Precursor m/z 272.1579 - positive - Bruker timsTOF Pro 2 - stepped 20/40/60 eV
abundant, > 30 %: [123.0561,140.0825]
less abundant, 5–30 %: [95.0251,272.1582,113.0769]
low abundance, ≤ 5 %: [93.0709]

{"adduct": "[M+H]+", "neutral_mass": "271.1496", "precursor_ion": "C13H20F2N3O+", "formula": "C13H19F2N3O", "groups": "amide; imidazole", "smiles": "CCn1cnc(C(=O)NC2(C)CCC(F)(F)CC2)c1"}
